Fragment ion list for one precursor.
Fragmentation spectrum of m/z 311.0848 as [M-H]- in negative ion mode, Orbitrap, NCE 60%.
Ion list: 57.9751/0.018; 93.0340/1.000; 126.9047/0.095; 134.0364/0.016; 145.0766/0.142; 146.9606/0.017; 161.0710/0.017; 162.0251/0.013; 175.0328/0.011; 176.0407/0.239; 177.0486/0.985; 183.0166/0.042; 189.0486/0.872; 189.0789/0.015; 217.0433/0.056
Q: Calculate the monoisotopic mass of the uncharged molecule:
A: 312.0932
Q: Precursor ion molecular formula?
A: C17H15N2O2S-
Q: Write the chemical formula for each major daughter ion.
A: 217.0433 C11H9N2OS-, 189.0486 C10H9N2S-, 177.0486 C9H9N2S-, 176.0407 C9H8N2S-, 145.0766 C9H9N2-, 93.0340 C6H5O-
Q: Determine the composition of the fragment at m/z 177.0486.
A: C9H9N2S-
Q: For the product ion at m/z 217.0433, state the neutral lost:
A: C6H6O
Q: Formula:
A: C17H16N2O2S
Q: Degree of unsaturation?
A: 11
Q: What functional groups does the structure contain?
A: ketone; phenol; thioether; benzene ring; imidazole
Q: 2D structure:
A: Cc1cc2nc(SCC(=O)c3ccc(O)cc3)[nH]c2cc1C
